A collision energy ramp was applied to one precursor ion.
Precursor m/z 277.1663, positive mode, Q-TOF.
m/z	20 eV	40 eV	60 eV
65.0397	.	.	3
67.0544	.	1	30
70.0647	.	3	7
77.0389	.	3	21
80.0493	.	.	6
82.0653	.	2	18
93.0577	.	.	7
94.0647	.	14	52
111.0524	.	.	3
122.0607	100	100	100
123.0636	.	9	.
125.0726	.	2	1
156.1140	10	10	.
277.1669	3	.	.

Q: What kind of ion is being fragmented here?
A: [M+H]+
Q: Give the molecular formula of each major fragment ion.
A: 156.1140 C7H14N3O+; 122.0607 C7H8NO+; 94.0647 C6H8N+; 82.0653 C5H8N+; 77.0389 C6H5+; 67.0544 C5H7+
Q: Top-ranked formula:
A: C14H20N4O2
Q: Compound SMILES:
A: Cc1cc(C)c(C(=O)N2CCC3C(C2)NC(=O)N3C)[nH]1
